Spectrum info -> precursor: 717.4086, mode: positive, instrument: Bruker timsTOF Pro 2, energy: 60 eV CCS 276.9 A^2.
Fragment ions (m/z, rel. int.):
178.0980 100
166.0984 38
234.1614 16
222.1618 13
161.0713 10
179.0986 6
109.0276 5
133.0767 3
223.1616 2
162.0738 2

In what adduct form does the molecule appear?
[2M+H]+
Anyone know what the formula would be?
C19H26N4O3
Interpreted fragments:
234.1614 C13H20N3O+; 222.1618 C12H20N3O+; 178.0980 C9H12N3O+; 166.0984 C8H12N3O+; 161.0713 C9H9N2O+; 133.0767 C8H9N2+; 109.0276 C6H5O2+
Substructures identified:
amide; lactam; furan; pyrazole
Best-matching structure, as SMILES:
Cc1cc(C(=O)NCC2CC(=O)N(C(C)(C)C)C2c2cnn(C)c2)co1
